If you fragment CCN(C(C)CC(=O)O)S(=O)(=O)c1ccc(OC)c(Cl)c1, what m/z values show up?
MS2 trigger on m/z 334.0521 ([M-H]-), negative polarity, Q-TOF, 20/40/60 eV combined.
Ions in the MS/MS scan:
- abundant (above 30% of base peak): 248.015
- less abundant (5-30%): 154.006 169.030 189.949 217.968 232.992
- low abundance (below 5%): 125.987 141.982
CCS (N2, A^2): 172.0
